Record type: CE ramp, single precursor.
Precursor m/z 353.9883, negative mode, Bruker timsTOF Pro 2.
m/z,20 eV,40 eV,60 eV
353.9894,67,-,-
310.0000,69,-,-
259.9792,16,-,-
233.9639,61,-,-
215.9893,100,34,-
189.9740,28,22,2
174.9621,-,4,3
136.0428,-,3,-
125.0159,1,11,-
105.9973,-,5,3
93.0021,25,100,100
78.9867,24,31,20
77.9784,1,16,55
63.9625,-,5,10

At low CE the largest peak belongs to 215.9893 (C8H7ClNO2S-); by high CE, 93.0021 (C2H5O2S-) is largest.
Question: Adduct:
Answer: [M-H]-
Question: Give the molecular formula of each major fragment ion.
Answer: 310.0000 C10H13ClNO4S2-; 259.9792 C9H7ClNO4S-; 233.9639 C7H5ClNO4S-; 215.9893 C8H7ClNO2S-; 189.9740 C6H5ClNO2S-; 93.0021 C2H5O2S-; 78.9867 CH3O2S-; 77.9784 CH2O2S-
Question: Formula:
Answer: C11H14ClNO6S2
Question: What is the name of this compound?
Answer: 3-chloro-5-[(1-methanesulfonylpropan-2-yl)sulfamoyl]benzoic acid
Question: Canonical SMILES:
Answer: CC(CS(C)(=O)=O)NS(=O)(=O)c1cc(Cl)cc(C(=O)O)c1
